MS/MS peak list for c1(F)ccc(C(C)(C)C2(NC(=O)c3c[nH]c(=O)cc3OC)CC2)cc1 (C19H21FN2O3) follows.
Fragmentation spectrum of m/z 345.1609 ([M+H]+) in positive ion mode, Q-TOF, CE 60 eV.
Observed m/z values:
93.0215; 22.8%
94.0293; 24.1% = C5H4NO+
95.0361; 19.4% = C5H5NO+
96.0448; 18.0% = C5H6NO+
108.0449; 100.0% = C6H6NO+
109.0458; 54.0% = C7H6F+
124.0398; 54.1% = C6H6NO2+
126.0553; 20.8% = C6H8NO2+
137.0351; 27.2% = C6H5N2O2+
149.0691; 14.9% = C8H9N2O+
152.0346; 35.6% = C7H6NO3+
193.0612; 20.0% = C9H9N2O3+
